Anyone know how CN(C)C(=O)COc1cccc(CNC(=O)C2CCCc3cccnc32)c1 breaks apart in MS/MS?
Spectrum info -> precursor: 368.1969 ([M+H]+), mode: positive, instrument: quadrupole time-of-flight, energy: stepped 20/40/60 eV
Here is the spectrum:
High: 368.1976 [C21H26N3O3+] 160.0761 [C10H10NO+] 132.0811 [C9H10N+] 121.0650 [C8H9O+]. Mid: 192.1019 [C11H14NO2+] 130.0656 [C9H8N+] 117.0575 [C8H7N+] 93.0701 [C7H9+] 91.0544 [C7H7+]. Low: 350.1860 [C21H24N3O2+] 164.1081 [C10H14NO+] 115.0542 [C9H7+] 77.0385 [C6H5+].
CCS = 183.3
